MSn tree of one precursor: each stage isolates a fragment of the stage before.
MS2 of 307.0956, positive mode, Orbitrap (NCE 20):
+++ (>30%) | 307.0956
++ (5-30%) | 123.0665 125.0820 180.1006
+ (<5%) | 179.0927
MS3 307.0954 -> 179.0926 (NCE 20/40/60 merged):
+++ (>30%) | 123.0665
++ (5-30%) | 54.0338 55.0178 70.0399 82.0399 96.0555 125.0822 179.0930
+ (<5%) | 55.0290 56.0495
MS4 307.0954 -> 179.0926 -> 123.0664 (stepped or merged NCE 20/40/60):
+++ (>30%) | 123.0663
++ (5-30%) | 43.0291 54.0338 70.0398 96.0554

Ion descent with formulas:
C14H16ClN4O2+ -(C6H5ClO)-> C8H11N4O+ -(C3H4O)-> C5H7N4+
{"adduct": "[M+H]+", "formula": "C14H15ClN4O2", "name": "2-(3-CHLOROPHENOXY)-1-{5H,6H,7H,8H-[1,2,4]TRIAZOLO[4,3-A]PYRAZIN-7-YL}PROPAN-1-ONE", "smiles": "CC(Oc1cccc(Cl)c1)C(=O)N1CCn2cnnc2C1"}
